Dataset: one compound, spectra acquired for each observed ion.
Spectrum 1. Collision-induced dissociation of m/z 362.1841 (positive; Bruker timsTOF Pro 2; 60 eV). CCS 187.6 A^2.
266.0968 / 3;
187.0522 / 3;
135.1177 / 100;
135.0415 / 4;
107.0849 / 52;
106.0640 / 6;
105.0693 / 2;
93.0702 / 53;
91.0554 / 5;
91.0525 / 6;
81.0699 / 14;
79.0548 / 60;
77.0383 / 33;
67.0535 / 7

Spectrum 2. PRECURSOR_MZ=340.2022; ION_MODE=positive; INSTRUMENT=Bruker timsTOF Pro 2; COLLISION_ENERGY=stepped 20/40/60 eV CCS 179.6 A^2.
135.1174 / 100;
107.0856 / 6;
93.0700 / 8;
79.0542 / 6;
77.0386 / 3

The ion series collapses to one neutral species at 339.1949 from 362.1841 as [M+Na]+; 339.1949 from 340.2022 as [M+H]+.
Q: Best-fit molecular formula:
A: C20H25N3O2
Q: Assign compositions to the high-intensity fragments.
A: from the [M+Na]+ precursor, 135.1177 C10H15+; 107.0849 C8H11+; 93.0702 C7H9+; 81.0699 C6H9+; 79.0548 C6H7+
Q: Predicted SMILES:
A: c1(C(=O)N(CCC#N)C23CC4CC(CC(C4)C2)C3)cc(OC)ccn1
Q: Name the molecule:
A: N-(adamantan-1-yl)-N-(2-cyanoethyl)-4-methoxypyridine-2-carboxamide
